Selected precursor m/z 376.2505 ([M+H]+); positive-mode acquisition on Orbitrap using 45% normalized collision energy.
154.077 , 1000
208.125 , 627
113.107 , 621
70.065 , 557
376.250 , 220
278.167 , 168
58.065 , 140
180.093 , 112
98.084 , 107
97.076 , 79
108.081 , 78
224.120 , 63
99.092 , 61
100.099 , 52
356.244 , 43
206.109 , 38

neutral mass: 375.2434
formula: C20H30FN5O
fragments: 278.167 C15H21FN3O+, 208.125 C11H15FN3+, 154.077 C7H9FN3+, 113.107 C6H13N2+, 70.065 C4H8N+
smiles: CCc1ncnc(N2CCC(OCC#CCN3CCN(C)CC3)CC2)c1F
